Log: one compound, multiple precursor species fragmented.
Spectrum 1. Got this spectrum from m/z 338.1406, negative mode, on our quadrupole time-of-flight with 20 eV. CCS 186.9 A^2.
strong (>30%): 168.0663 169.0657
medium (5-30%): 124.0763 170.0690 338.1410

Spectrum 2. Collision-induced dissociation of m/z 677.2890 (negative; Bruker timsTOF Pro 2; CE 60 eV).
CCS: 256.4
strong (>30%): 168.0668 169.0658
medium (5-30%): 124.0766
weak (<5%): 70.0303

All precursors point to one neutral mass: 339.1479 from 338.1406 as [M-H]-, 339.1481 from 677.2890 as [2M-H]-.
Formula: C20H21NO4
Fragments: from the [M-H]- precursor, 169.0657 C12H9O-; 168.0663 C8H10NO3-; 124.0763 C7H10NO-
Smiles: O=C(O)C1CCN(C(=O)CCOc2ccccc2-c2ccccc2)C1
